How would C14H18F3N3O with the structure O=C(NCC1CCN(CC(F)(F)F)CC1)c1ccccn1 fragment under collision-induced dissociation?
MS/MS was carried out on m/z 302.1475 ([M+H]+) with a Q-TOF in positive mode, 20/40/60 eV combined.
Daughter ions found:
180.100:100[C8H13F3N+] 302.148:72[C14H19F3N3O+] 78.035:13 126.053:10[C4H7F3N+] 112.038:6[C3H5F3N+] 106.030:5[C6H4NO+] 135.056:5[C7H7N2O+] 203.119:4[C12H15N2O+] 110.022:4[C3H3F3N+] 138.053:4[C5H7F3N+] 152.069:3[C6H9F3N+] 178.084:2[C8H11F3N+]
CCS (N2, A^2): 161.3
